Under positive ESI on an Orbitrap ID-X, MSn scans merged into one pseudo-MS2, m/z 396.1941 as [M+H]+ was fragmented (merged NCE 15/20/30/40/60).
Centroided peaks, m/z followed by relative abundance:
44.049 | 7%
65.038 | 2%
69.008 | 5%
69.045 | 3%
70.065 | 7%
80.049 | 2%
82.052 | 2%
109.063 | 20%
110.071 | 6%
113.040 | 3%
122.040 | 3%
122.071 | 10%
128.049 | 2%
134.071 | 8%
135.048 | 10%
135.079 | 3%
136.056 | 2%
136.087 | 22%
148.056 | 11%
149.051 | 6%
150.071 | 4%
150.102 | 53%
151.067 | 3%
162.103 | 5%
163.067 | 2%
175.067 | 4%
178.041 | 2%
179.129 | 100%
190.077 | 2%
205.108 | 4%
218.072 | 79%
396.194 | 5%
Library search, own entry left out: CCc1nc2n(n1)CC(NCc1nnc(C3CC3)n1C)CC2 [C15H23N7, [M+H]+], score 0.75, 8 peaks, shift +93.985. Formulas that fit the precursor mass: C13H30N7O3PS (-0.1 ppm), C20H22FN7O (-0.4 ppm), C20H30FN3S2 (+0.8 ppm), C19H32ClF2NOS (+1.8 ppm); 40 CHNOPSFCl formulas within 5 ppm. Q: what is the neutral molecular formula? C20H22FN7O. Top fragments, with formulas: 218.072 C11H9FN3O+; 179.129 C9H15N4+; 150.102 C8H12N3+; 136.087 C7H10N3+; 122.071 C6H8N3+. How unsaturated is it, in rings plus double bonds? 13. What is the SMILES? Cc1cc(NC(=O)N2CCCC(c3ccnc(N)n3)C2)nn1-c1cccc(F)c1.
